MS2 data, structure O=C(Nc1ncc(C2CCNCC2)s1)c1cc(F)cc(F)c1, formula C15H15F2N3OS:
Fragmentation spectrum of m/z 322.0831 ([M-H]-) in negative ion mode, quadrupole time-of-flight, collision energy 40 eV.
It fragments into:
93.0158 <6%>; 113.0215 <13%> C6H3F2-; 138.0168 <2%> C7H2F2N-; 181.0223 <100%>; 295.0730 <2%> C14H13F2N2OS-; 322.0839 <9%> C15H14F2N3OS-
Collision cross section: 177.6
